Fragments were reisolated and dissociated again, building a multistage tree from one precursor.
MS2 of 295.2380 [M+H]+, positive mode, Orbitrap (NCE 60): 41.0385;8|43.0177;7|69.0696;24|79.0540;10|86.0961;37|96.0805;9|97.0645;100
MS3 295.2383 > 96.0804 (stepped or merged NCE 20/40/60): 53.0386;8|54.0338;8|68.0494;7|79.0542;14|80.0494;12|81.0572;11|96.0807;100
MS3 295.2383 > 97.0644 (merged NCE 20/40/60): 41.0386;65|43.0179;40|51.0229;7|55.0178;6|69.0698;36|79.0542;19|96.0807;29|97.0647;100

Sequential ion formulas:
C17H31N2O2+ -(C11H21NO2)-> C6H10N+
C17H31N2O2+ -(C11H22N2O)-> C6H9O+
Provide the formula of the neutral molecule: C17H30N2O2
Structure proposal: C1CC(CNC(=O)C2CC2(C)C)(N2CCCCC2)CCO1
